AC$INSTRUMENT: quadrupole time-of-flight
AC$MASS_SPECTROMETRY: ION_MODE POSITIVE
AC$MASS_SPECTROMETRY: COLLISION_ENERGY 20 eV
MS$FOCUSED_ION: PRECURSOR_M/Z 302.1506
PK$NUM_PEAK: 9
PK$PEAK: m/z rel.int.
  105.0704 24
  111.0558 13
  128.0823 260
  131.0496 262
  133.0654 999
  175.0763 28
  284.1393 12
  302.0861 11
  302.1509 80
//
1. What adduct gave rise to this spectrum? [M+H]+
2. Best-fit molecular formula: C16H19N3O3
3. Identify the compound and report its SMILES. Cc1noc(C(C)NC(=O)CC2CCOc3ccccc32)n1
4. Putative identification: 2-(3,4-dihydro-2H-1-benzopyran-4-yl)-N-[1-(3-methyl-1,2,4-oxadiazol-5-yl)ethyl]acetamide
